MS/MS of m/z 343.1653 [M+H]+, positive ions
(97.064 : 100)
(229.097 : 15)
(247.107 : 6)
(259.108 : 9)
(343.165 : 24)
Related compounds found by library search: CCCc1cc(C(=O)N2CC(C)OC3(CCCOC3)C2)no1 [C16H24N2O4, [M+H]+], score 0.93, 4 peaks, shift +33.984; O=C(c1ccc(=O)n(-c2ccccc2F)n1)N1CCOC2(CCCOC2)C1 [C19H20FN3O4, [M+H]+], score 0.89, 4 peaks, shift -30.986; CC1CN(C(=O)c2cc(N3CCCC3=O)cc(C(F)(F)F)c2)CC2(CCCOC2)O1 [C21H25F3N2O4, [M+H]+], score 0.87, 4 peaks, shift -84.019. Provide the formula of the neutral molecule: C19H22N2O4. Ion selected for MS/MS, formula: C19H23N2O4+. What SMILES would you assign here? Cc1oc(-c2ccccc2)nc1C(=O)N1CCOC2(CCCOC2)C1. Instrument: Orbitrap ID-X. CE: NCE 20.
